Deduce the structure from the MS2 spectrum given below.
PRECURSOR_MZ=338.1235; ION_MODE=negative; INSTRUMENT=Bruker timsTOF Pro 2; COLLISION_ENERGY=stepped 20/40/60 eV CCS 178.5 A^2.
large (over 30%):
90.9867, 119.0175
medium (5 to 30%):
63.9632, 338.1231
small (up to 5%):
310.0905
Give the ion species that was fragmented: [M-H]-
Neutral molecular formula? C17H22FNO3S
Annotation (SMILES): C1CCCC1(CNC(=O)C1CCCS1(=O)=O)c1ccc(F)cc1
